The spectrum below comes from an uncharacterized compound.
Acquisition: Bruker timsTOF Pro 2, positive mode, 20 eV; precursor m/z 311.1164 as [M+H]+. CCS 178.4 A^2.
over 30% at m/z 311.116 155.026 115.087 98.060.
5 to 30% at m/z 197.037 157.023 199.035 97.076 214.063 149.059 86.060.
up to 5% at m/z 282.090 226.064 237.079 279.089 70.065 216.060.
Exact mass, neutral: 310.1084. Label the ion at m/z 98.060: C5H8NO+. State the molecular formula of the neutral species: C15H19ClN2O3. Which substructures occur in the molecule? ester, amide, methoxy, secondary amine, benzene ring, pyrrolidine, aryl chloride. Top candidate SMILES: COC(=O)CC(NC(=O)C1CCNC1)c1ccc(Cl)cc1.
